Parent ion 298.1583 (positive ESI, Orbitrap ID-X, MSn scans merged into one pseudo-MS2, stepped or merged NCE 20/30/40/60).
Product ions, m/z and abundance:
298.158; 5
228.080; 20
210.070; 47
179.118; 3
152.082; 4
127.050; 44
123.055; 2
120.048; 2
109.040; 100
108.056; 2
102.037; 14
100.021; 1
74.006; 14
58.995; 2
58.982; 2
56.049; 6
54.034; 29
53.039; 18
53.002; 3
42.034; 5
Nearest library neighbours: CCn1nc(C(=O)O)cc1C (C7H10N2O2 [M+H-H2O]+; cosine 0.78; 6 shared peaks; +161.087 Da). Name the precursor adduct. [M+H]+. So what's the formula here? C14H23N3O2S. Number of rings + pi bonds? 5. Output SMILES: CCC(CC)n1nc(C)cc1C(=O)N1CC[S+]([O-])CC1.
